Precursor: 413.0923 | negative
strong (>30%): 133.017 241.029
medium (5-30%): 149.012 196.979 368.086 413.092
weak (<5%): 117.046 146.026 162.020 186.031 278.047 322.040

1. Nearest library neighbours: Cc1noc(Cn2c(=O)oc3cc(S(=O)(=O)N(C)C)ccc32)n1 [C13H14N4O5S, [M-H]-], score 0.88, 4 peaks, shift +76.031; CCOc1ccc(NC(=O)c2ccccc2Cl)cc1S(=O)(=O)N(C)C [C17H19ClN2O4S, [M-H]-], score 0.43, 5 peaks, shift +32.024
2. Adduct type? [M-H]-
3. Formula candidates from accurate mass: C19H18N4O5S (-0.5 ppm), C19H15F5N2O3 (-1.7 ppm), C13H26ClF3N2O3S2 (-7.2 ppm); 244 CHNOPSFCl formulas within 10 ppm
4. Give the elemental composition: C19H18N4O5S
5. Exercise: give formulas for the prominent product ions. 241.029 C9H9N2O4S-, 186.031 C9H4N3O2-
6. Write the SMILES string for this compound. CN(C)S(=O)(=O)c1ccc2c(c1)oc(=O)n2Cc1nc(Cc2ccccc2)no1
7. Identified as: 3-[(3-benzyl-1,2,4-oxadiazol-5-yl)methyl]-N,N-dimethyl-2-oxo-2,3-dihydro-1,3-benzoxazole-6-sulfonamide
8. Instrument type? Bruker timsTOF Pro 2
9. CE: stepped 20/40/60 eV
10. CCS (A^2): 202.0
